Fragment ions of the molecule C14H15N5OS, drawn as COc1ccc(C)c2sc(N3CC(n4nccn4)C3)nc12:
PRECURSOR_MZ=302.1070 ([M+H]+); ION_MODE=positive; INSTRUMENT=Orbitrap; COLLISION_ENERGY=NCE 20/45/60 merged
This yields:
Minor (up to 5%): 165.024	62.018	164.016 [C8H6NOS+]	191.040 [C10H9NOS+]	178.032 [C9H8NOS+]	180.048 [C9H10NOS+]. Intermediate (5 to 30%): 217.043 [C11H9N2OS+]	218.051	233.074 [C12H13N2OS+]. Dominant (over 30%): 302.107 [C14H16N5OS+]	207.059 [C10H11N2OS+]	192.035.
